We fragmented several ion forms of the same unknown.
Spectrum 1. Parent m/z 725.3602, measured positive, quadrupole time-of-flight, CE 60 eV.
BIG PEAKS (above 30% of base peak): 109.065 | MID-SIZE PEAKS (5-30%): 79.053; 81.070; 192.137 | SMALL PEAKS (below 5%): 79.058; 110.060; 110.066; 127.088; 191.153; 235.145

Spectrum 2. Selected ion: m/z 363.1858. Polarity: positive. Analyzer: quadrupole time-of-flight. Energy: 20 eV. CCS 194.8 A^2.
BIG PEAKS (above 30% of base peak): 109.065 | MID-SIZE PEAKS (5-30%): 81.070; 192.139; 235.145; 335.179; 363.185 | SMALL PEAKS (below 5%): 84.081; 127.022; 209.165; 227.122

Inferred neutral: 362.1765 from 725.3602 as [2M+H]+, 362.1785 from 363.1858 as [M+H]+
Neutral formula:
C18H26N4O2S
Peak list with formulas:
from the [M+H]+ precursor, 235.145 C13H19N2O2+; 192.139 C12H18NO+; 109.065 C7H9O+; 84.081 C5H10N+; 81.070 C6H9+
Best-matching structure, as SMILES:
C1CC(NC(=O)c2snnc2C(C)C)CCN1C(=O)C12CCCC1C2
